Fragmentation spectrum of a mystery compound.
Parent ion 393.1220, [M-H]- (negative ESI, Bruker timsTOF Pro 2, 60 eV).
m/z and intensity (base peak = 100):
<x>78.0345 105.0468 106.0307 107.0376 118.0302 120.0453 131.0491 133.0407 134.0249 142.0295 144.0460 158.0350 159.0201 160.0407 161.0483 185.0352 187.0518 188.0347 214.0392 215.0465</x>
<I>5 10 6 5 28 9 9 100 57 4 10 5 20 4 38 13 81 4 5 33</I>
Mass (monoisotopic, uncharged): 394.1277
What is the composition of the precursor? C20H17N4O5-
Product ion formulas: 215.0465 C11H7N2O3-; 187.0518 C10H7N2O2-; 134.0249 C7H4NO2-; 133.0407 C7H5N2O-; 118.0302 C7H4NO-
Which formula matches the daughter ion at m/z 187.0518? C10H7N2O2-
Neutral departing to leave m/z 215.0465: C9H10N2O2
What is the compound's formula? C20H18N4O5
Degrees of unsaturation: 14
Functional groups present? amide, lactam, methoxy, benzene ring
Please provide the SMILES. COc1ccc(N2CC(C(=O)Nc3ccc(-c4noc(=O)[nH]4)cc3)CC2=O)cc1
